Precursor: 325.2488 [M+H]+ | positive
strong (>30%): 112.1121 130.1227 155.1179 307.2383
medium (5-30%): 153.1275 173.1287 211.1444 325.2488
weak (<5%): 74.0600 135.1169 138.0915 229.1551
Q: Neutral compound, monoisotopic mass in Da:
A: 324.2413
Q: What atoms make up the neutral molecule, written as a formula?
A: C18H32N2O3
Q: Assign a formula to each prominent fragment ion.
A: 307.2383 C18H31N2O2+; 211.1444 C11H19N2O2+; 173.1287 C8H17N2O2+; 155.1179 C8H15N2O+; 153.1275 C10H17O+; 135.1169 C10H15+; 130.1227 C7H16NO+; 112.1121 C7H14N+
Q: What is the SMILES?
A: CN(CC1(O)CCCC1)C(=O)NC1CCOC2(CCCCC2)C1
Q: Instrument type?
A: Orbitrap ID-X
Q: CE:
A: NCE 20%
